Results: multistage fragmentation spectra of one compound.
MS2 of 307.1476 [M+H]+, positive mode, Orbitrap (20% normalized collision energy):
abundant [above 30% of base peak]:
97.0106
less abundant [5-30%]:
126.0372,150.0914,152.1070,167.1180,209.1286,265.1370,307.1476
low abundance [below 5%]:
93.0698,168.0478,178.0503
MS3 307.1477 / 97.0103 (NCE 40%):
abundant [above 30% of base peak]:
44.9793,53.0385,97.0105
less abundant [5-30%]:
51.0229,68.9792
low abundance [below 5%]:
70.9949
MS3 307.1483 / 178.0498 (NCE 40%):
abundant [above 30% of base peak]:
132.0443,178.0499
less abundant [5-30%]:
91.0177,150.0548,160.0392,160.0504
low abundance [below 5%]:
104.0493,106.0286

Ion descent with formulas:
C16H23N2O2S+, minus C11H18N2O2 gives C5H5S+
Neutral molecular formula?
C16H22N2O2S
Inferred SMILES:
CC(=O)N1CCC2(CC1)CC2N(Cc1ccsc1)C(C)=O
